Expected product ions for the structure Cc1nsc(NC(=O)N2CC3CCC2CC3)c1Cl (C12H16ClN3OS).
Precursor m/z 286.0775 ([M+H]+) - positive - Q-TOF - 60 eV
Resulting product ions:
67.0551=0.29 <C5H7+> | 77.0391=0.30 <C6H5+> | 79.0548=0.08 <C6H7+> | 80.0502=0.04 <C5H6N+> | 81.0707=0.14 <C6H9+> | 84.0447=0.06 | 89.9744=0.09 | 91.0545=0.28 <C7H7+> |
93.0703=0.42 <C7H9+> | 94.0653=0.15 <C6H8N+> | 95.0859=1.00 <C7H11+> | 103.0540=0.03 | 110.0967=0.16 <C7H12N+> | 120.0815=0.07 <C8H10N+> | 138.0918=0.08 <C8H12NO+> | 174.9736=0.16 <C5H4ClN2OS+>
